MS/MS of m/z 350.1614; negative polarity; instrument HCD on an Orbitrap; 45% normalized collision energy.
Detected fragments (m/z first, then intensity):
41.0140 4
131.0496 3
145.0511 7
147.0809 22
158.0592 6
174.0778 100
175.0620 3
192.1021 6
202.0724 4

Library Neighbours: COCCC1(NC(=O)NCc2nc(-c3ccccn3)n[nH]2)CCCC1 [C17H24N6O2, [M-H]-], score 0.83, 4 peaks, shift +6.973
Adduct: [M-H]-
Formula: C19H21N5O2
Precursor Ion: C19H20N5O2-
Fragments: 174.0778 C8H8N5-; 147.0809 C10H11O-; 145.0511 C7H5N4-
Smiles: CC(O)(CCc1ccccc1)C(=O)NCc1nc(-c2ccccn2)n[nH]1
